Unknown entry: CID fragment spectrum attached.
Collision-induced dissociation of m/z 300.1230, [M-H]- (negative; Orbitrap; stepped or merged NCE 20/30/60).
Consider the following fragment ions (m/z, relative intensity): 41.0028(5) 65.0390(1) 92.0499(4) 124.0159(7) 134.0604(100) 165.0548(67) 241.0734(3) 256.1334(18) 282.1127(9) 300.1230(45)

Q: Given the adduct [M-H]-, what is the neutral mass? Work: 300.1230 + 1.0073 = 301.1303 Da.
Within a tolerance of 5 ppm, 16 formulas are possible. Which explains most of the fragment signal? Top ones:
C11H20N5O3P -0.3 ppm, 96%
C12H20ClN5O2 -0.9 ppm, 97%
C10H16FN7O3 +1.4 ppm, 88%
C15H21F2NOS -3.0 ppm, 92%
C17H19NO4 -3.8 ppm, 100%
Consensus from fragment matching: C17H19NO4 (-3.8 ppm error, RDBE 9).
Proposed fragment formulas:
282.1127 C17H16NO3-, loss of water (H2O)
256.1334 C16H18NO2-, loss of carbon dioxide (CO2)
165.0548 C9H9O3-, loss of C8H9NO
134.0604 C8H8NO-, loss of C9H10O3
92.0499 C6H6N-, loss of C11H12O4
41.0028 C2HO-, loss of C15H17NO3
Portions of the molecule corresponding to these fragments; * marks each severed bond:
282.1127 *C(=O)C1C2CCC(C2)C1C(=O)Nc1cccc(C(C)=O)c1
256.1334 *C1C2CCC(C2)C1C(=O)Nc1cccc(C(C)=O)c1
165.0548 *C(=O)C1C2CCC(C2)C1C(=O)O
134.0604 *Nc1cccc(C(C)=O)c1
Solution: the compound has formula C17H19NO4 and SMILES CC(=O)c1cccc(NC(=O)C2C3CCC(C3)C2C(=O)O)c1.
